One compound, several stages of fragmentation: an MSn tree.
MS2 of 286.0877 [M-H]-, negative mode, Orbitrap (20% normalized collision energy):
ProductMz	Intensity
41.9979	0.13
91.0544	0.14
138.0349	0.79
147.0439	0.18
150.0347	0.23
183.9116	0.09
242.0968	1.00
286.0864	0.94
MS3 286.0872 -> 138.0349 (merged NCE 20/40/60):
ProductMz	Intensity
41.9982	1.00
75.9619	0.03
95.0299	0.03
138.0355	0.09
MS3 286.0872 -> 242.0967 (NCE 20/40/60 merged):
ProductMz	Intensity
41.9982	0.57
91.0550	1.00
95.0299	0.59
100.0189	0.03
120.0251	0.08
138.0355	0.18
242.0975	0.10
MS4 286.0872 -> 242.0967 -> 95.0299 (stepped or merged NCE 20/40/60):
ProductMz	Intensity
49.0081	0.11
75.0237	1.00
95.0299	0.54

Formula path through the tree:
C16H13FNO3- -(C6H9FO3)-> C10H4N-
Q: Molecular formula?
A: C16H14FNO3
Q: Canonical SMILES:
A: O=C(NC(Cc1ccccc1)C(=O)O)c1ccc(F)cc1
